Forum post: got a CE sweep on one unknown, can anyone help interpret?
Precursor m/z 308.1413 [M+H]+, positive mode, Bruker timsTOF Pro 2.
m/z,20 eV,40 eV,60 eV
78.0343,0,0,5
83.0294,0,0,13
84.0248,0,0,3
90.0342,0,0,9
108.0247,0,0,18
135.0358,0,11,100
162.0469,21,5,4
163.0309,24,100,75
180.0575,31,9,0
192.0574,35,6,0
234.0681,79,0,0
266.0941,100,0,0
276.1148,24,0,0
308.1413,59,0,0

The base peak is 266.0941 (C12H13FN3O3+) when the collision energy is low and 135.0358 (C7H4FN2+) when it is high.
fragments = 276.1148 C14H15FN3O2+; 266.0941 C12H13FN3O3+; 234.0681 C11H9FN3O2+; 192.0574 C9H7FN3O+; 180.0575 C8H7FN3O+; 163.0309 C8H4FN2O+; 162.0469 C8H5FN3+; 135.0358 C7H4FN2+
formula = C15H18FN3O3
smiles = COC(=O)CCN(C(=O)c1nc2ccccn2c1F)C(C)C
